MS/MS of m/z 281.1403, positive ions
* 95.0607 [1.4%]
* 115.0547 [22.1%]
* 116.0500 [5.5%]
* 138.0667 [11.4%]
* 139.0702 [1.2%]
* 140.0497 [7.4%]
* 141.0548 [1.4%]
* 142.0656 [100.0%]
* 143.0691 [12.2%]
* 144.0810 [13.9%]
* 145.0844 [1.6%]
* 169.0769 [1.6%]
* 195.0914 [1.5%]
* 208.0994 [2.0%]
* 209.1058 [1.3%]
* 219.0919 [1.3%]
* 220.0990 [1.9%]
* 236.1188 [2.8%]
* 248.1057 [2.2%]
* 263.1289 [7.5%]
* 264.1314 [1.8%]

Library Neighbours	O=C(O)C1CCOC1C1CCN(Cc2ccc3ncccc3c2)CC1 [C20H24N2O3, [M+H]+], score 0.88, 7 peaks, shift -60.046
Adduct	[M+H]+
Candidate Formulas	C13H25FOS2 (-0.2 ppm), C16H16N4O (+2.2 ppm), C10H18F2N4O3 (-6.0 ppm), C9H13FN10 (+7.7 ppm), C12H22ClFN2O2 (-8.4 ppm); 19 CHNOPSFCl formulas within 10 ppm
Formula	C16H16N4O
Fragments	263.1289 C16H15N4+; 144.0810 C10H10N+; 142.0656 C10H8N+; 140.0497 C10H6N+; 138.0667 C6H8N3O+
Smiles	c1(C)c(NC(=O)c2cc(C)c3ccccc3n2)cnn1C
Instrument	Bruker timsTOF Pro 2
Collision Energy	40 eV
Ccs	171.9
